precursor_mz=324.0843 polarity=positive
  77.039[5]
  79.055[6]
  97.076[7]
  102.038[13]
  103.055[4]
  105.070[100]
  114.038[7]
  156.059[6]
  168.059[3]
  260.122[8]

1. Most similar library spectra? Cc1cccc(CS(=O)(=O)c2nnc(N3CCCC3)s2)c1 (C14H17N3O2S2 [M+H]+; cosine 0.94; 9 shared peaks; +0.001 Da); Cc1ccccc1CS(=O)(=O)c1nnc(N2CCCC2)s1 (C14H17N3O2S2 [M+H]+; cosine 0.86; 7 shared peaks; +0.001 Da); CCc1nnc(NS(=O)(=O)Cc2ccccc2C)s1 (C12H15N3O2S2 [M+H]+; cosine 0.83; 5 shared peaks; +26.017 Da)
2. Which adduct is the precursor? [M+H]+
3. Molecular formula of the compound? C14H17N3O2S2
4. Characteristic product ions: 77.039 = phenyl
5. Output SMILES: Cc1ccc(CS(=O)(=O)c2nnc(N3CCCC3)s2)cc1
6. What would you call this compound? 2-[(4-methylphenyl)methanesulfonyl]-5-(pyrrolidin-1-yl)-1,3,4-thiadiazole
7. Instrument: Bruker timsTOF Pro 2
8. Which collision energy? 40 eV
9. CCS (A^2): 170.5
